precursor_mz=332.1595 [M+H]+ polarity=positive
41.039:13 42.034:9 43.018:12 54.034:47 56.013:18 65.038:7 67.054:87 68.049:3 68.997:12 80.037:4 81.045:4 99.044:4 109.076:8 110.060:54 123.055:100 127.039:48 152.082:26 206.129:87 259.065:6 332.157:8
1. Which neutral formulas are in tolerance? C18H22FN3S (+1.1 ppm), C17H21N3O4 (-3.0 ppm), C9H23ClFN7O3 (-3.8 ppm), C17H27ClFNS (-4.4 ppm); 19 CHNOPSFCl formulas within 5 ppm
2. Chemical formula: C17H21N3O4
3. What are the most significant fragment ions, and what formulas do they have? 206.129 C11H16N3O+, 127.039 C6H7O3+, 123.055 C6H7N2O+, 110.060 C6H8NO+, 67.054 C5H7+
4. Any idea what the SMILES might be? Cc1cc(C(=O)N2CCC(Oc3cc(C)oc(=O)c3)CC2)n(C)n1
5. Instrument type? Orbitrap ID-X, MSn scans merged into one pseudo-MS2
6. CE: merged NCE 20/30/40/60
